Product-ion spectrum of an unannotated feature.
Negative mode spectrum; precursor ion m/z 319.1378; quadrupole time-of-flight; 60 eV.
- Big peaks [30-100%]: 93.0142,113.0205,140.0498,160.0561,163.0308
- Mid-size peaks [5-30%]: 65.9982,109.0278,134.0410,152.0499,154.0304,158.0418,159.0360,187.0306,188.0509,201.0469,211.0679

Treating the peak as [M-H]- leaves a neutral of 319.1378 + 1.0073 = 320.1451 Da.
Even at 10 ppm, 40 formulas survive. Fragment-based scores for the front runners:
C16H18F2N4O +0.7 ppm, 100%
C18H22ClFN2 -1.5 ppm, 87%
C9H15F3N10 +5.5 ppm, 88%
The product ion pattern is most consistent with C16H18F2N4O (mass error +0.7 ppm, RDBE 9).
MS2 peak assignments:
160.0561 C10H7FN-, loss of C6H10FN3O
134.0410 C8H5FN-, loss of C8H12FN3O
113.0205 C6H3F2-, loss of C10H14N4O
109.0278 C4H3N3O-, loss of C12H14F2N
93.0142 C6H2F-, loss of C10H15FN4O
Proposed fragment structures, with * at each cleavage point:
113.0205 *c1cc(F)ccc1F
109.0278 *C(=O)c1n[nH]nc1C
Spectrum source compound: Cc1n[nH]nc1C(=O)N(Cc1cc(F)ccc1F)C1CCCC1, C16H18F2N4O.
